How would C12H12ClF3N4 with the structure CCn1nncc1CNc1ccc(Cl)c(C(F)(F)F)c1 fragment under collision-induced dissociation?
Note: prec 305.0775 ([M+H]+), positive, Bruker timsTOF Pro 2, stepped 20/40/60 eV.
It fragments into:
         m/z         相対強度           帰属
      70.041           18      C2H4N3+
      98.072           25      C4H8N3+
     110.072            4      C5H8N3+
     111.080            7      C5H9N3+
     145.027            3      C7H4F3+
     178.988            3    C7H3ClF3+
     208.014           19   C8H6ClF3N+
     305.079          100 C12H13ClF3N4+
